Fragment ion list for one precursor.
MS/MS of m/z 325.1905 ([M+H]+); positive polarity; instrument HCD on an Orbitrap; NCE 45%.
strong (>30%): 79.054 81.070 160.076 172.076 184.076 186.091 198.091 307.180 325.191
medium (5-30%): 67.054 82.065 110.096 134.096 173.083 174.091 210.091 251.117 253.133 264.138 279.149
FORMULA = C20H24N2O2
SMILES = C=CC1CN2CCC1CC2C(O)c1ccnc2ccc(OC)cc12
MAIN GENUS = Cinchona
